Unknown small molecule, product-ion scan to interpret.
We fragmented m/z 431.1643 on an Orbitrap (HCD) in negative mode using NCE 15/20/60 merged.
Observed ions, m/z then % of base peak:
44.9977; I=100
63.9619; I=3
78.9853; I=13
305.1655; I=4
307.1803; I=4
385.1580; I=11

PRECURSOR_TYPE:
[M+HCOO]-
From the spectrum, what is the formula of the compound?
C21H26N2O3S
Which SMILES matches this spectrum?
CS(=O)(=O)N(CC(=O)NC1CCCCC1)c1ccc2c3c(cccc13)CC2
Name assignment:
N-cyclohexyl-2-[1,2-dihydro-5-acenaphthylenyl(methylsulfonyl)amino]acetamide
